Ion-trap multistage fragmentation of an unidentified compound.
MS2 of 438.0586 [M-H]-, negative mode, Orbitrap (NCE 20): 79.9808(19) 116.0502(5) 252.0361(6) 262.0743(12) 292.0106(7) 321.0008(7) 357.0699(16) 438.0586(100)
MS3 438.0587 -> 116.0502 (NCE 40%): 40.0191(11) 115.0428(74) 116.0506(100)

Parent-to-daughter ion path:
C21H16N3O4S2- -(C13H10N2O4S2)-> C8H6N-
{"formula": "C21H17N3O4S2", "smiles": "c1ccc(C(=O)NCc2ccc(S(N)(=O)=O)s2)c(-c2ncc(-c3ccccc3)o2)c1"}
